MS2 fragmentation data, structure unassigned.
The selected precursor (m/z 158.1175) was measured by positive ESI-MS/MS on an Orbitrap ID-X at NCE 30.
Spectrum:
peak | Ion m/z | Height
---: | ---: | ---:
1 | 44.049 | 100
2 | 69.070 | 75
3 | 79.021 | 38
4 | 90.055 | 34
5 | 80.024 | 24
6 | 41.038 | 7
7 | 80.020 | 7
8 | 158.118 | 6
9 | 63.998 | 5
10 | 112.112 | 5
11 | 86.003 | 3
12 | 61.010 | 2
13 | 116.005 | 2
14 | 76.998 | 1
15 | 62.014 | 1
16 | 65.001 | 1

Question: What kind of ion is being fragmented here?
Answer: [M+H]+
Question: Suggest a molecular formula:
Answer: C8H15NO2
Question: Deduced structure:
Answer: CC(NC1CCCC1)C(=O)O
